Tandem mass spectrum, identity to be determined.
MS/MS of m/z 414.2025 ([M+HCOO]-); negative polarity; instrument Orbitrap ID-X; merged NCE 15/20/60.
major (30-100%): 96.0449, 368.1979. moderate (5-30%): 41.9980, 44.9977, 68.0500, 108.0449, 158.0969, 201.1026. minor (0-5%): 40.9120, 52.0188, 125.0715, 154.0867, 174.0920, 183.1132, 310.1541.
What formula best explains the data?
C21H27N3O3
Assigned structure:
CCc1cccc2c(CC(=O)N3CCC4(CC3)NC(=O)C(CC)O4)c[nH]c12
